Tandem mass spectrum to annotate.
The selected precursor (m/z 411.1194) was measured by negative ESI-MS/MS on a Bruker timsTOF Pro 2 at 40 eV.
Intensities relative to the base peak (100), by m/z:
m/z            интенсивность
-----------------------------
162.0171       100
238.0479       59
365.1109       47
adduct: [M+HCOO]-
neutral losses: CH2O2 (formic acid from the adduct) to 365.1109
formula: C18H17F3N2O3
smiles: c1cc(Oc2ccc(C(=O)NC3CCOCC3)cc2)ncc1C(F)(F)F
name: N-(oxan-4-yl)-4-{[5-(trifluoromethyl)pyridin-2-yl]oxy}benzamide
